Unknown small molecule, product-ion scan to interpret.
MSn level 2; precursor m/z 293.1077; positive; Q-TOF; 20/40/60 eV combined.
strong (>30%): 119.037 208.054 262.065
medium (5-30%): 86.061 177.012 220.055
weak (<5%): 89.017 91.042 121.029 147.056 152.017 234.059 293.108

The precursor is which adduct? [M+H]+. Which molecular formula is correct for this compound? C13H16N4O2S. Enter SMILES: CNC(=O)CCN(C)c1nnc(-c2ccc(O)cc2)s1.
